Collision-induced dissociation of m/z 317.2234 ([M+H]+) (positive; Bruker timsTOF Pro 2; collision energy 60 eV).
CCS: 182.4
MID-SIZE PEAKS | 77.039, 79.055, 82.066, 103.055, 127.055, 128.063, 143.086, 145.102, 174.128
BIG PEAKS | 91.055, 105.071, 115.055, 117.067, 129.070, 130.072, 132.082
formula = C19H28N2O2
smiles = C1CN(C(=O)NC2CCCCC2)CCC1(CO)c1ccccc1
